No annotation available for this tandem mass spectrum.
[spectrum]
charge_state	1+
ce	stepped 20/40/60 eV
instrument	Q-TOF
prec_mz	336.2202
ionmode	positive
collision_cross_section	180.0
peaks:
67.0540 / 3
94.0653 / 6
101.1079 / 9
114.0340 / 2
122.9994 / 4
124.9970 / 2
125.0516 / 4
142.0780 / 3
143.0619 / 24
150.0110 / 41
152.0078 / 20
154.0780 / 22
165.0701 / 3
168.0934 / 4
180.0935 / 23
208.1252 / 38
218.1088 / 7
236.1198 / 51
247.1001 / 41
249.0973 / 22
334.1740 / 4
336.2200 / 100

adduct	[M+H]+
formula	C17H26FN5O
smiles	CCc1ncnc(N2CCCC(C(=O)N3CCN(C)CC3)C2)c1F
